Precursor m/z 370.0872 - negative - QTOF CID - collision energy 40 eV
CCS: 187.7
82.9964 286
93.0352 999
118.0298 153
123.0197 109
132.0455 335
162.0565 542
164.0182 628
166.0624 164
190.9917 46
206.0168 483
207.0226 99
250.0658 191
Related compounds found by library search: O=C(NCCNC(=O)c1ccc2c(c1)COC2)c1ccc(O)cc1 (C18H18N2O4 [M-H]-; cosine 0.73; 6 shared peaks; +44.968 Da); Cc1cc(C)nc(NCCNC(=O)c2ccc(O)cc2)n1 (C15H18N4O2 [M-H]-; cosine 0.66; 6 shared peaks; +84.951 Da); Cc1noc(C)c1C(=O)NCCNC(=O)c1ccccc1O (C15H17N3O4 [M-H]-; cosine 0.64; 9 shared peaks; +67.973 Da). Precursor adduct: [M-H]-. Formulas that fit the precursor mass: C18H17N3O4S (+1.3 ppm), C17H22ClNO4S (-3.6 ppm), C19H10FN7O (+3.7 ppm), C10H15F6N3O5 (+7.8 ppm); 123 CHNOPSFCl formulas within 10 ppm. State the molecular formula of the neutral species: C18H17N3O4S. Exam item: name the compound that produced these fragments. 4-hydroxy-N-(2-{[5-methyl-2-(thiophen-2-yl)-1,3-oxazol-4-yl]formamido}ethyl)benzamide. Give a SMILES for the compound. Cc1oc(-c2cccs2)nc1C(=O)NCCNC(=O)c1ccc(O)cc1.
